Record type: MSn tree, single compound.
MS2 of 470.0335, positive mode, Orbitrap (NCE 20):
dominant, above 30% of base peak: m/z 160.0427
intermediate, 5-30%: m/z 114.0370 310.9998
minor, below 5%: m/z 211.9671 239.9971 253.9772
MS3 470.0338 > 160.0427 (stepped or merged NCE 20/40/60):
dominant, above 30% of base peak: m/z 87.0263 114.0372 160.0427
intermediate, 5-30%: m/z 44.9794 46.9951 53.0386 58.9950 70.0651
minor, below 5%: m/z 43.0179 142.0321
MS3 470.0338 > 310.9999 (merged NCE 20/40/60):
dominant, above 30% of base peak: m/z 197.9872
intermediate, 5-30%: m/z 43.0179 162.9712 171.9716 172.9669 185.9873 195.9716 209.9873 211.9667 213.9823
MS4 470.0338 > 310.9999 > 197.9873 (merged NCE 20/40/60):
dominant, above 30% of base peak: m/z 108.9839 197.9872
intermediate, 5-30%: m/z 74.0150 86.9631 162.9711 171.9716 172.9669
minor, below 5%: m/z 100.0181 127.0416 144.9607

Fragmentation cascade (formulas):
C19H18Cl2N3O5S+ -(C13H8Cl2N2O3)-> C6H10NO2S+
Adduct: [M+H]+
Formula: C19H17Cl2N3O5S
Class: Carboxylic acids and derivatives / Amino acids, peptides, and analogues
Smiles: Cc1onc(-c2c(Cl)cccc2Cl)c1C(=O)NC1C(=O)N2C1SC(C)(C)C2C(=O)O
Name: dicloxacillin
